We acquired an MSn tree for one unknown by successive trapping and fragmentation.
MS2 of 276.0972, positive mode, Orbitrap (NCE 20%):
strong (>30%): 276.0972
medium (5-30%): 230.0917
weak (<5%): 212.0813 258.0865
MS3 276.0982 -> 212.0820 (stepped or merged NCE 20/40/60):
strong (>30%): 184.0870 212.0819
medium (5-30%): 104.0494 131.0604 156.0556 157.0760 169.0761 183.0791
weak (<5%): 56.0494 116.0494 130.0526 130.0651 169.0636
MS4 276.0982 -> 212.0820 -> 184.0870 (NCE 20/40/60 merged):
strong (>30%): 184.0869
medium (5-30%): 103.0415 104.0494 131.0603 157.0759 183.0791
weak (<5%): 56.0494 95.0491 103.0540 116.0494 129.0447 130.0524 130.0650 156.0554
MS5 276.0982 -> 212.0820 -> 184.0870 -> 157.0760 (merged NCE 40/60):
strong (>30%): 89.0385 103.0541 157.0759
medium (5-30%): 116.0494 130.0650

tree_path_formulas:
C13H14N3O4+ -(CH4O3)-> C12H10N3O+ -(CO)-> C11H10N3+ -(CHN)-> C10H9N2+
Which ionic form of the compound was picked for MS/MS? [M+H]+
Give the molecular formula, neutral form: C13H13N3O4
Which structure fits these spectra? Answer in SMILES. O=C(O)CCC(Nc1ncnc2ccccc12)C(=O)O
